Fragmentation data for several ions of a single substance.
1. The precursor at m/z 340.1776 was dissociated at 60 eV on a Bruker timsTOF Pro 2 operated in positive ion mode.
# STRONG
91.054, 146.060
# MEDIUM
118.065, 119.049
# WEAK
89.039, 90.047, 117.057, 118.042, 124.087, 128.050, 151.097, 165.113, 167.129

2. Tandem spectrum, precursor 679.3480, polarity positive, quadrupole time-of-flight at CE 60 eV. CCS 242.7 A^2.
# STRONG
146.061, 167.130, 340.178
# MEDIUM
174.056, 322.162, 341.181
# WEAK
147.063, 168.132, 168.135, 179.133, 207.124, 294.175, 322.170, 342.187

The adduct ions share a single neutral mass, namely 339.1703 from 340.1776 as [M+H]+; 339.1704 from 679.3480 as [2M+H]+.
FORMULA: C18H21N5O2
FRAGMENTS: from the [M+H]+ precursor, 146.060 C9H8NO+; 119.049 C8H7O+; 118.065 C8H8N+; 118.042 C6H4N3+; 91.054 C7H7+
SMILES: CC(C)c1nnc2n1CCN(C(=O)CN1Cc3ccccc3C1=O)C2
